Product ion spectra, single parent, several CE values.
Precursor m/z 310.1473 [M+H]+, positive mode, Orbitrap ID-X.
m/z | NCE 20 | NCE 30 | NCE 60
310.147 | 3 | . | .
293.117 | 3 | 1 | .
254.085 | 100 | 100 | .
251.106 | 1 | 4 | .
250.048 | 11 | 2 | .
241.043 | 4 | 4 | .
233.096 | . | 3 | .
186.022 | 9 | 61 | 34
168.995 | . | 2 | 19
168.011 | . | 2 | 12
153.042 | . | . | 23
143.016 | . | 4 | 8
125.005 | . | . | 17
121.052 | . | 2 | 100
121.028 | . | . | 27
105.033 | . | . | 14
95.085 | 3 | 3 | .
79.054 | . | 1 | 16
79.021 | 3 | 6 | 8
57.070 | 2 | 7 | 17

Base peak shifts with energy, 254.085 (C12H16NO3S+) first, then 121.052 (C7H7NO+) at the top of the ramp.
Which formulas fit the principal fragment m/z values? 254.085 C12H16NO3S+, 186.022 C7H8NO3S+, 168.995 C7H5O3S+, 168.011 C7H6NO2S+, 125.005 C6H5OS+, 121.052 C7H7NO+, 105.033 C7H5O+, 79.054 C6H7+. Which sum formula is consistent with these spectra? C16H23NO3S. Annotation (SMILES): CC(C)(C)NC(=O)c1ccc(S(=O)(=O)C2CCCC2)cc1.
